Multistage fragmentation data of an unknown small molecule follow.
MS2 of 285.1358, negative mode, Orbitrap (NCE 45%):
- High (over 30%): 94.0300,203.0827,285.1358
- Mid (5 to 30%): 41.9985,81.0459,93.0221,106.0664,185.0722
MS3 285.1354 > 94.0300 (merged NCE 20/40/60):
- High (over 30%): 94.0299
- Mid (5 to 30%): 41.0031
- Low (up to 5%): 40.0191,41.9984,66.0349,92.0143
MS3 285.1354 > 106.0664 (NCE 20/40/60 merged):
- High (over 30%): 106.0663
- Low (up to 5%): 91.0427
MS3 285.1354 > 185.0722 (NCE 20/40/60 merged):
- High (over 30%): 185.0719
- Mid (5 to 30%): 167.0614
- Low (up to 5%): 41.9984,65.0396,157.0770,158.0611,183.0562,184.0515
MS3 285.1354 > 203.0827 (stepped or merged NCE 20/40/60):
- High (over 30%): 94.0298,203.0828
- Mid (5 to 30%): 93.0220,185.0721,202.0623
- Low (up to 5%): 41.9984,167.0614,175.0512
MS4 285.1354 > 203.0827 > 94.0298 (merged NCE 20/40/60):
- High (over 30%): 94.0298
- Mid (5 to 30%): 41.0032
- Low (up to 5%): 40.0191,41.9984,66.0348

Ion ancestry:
C15H17N4O2- -(C10H13N3O)-> C5H4NO-
C15H17N4O2- -(C8H9N3O2)-> C7H8N-
C15H17N4O2- -(C4H8N2O)-> C11H9N2O-
C15H17N4O2- -(C4H6N2)-> C11H11N2O2- -(C6H7NO)-> C5H4NO-
Adduct: [M-H]-
Formula: C15H18N4O2
Smiles: Cn1nccc1C1CCCCN1C(=O)c1ccc[nH]c1=O
